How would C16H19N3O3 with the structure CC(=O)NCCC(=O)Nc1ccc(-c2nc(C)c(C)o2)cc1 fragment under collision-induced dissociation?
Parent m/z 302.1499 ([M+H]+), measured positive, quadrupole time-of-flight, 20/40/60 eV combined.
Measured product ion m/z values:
mass/charge	rel_int	assignment
189.1029	100	C11H13N2O+
114.0554	18	C5H8NO2+
120.0449	13	C7H6NO+
243.1132	12	C14H15N2O2+
302.1502	9	C16H20N3O3+
119.0609	9
72.0448	9	C3H6NO+
92.0499	5	C6H6N+
190.0864	4	C11H12NO2+
260.1394	4	C14H18N3O2+
188.0946	4	C11H12N2O+
146.0840	3	C9H10N2+
Collision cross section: 177.4
